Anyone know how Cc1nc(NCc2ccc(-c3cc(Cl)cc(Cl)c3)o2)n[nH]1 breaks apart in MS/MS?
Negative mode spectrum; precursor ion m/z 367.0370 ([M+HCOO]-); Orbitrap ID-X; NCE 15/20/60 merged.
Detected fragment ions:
[321.0311[100] <C14H11Cl2N4O-> | 44.9977[17] | 175.0616[16] <C8H7N4O-> | 97.0513[14] <C3H5N4-> | 123.0669[10] | 96.0435[9] <C3H4N4-> | 147.0668[3] <C7H7N4-> | 144.9609[3] <C6H3Cl2-> | 107.0357[3] | 186.9715[2]]
